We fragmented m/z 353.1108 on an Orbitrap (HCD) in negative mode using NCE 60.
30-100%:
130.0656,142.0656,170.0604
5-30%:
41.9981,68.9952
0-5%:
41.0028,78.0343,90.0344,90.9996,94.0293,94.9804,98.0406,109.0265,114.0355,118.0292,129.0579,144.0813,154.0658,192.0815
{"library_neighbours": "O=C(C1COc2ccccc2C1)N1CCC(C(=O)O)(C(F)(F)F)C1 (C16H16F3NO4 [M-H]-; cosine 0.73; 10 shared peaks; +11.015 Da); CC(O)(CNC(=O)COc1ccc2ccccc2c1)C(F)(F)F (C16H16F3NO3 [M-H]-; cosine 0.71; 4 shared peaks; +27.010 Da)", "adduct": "[M-H]-", "neutral_mass": "354.1191", "formula": "C17H17F3N2O3", "fragments": "170.0604 C11H8NO-, 144.0813 C10H10N-, 142.0656 C10H8N-, 130.0656 C9H8N-, 109.0265 C4H4F3-, 68.9952 CF3-, 41.9981 CNO-", "rdbe": "9", "smiles": "Cc1cc2ccccc2n1CC(=O)N1CCC(C(=O)O)(C(F)(F)F)C1", "name": "1-[2-(2-methyl-1H-indol-1-yl)acetyl]-3-(trifluoromethyl)pyrrolidine-3-carboxylic acid"}
